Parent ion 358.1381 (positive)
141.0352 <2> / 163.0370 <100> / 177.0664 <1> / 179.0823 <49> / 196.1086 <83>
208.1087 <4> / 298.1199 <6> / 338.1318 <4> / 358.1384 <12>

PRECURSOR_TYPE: [M+H]+. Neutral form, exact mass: 357.1300. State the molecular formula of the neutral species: C16H18F3N3O3. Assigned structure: Cc1occ(C(F)(F)F)c1CNC(=O)c1n[nH]c2c1CC(C)OC2C. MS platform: Bruker timsTOF Pro 2. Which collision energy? 20 eV. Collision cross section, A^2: 177.5.
